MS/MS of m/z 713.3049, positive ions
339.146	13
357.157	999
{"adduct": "[2M+H]+", "formula": "C18H20N4O4", "precursor_ion": "C36H41N8O8+", "name": "1-[3-(1-methyl-1H-pyrazole-4-amido)benzoyl]piperidine-2-carboxylic acid", "smiles": "Cn1cc(C(=O)Nc2cccc(C(=O)N3CCCCC3C(=O)O)c2)cn1", "instrument": "Bruker timsTOF Pro 2", "collision_energy": "20 eV", "ccs": "260.8"}
